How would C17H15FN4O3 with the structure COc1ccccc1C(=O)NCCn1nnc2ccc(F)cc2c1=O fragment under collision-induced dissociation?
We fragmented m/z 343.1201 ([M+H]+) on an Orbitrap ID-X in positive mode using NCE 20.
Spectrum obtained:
134.060 7 [C8H8NO+]; 135.044 72 [C8H7O2+]; 177.102 100; 178.086 89 [C10H12NO2+]; 182.061 3; 272.072 8
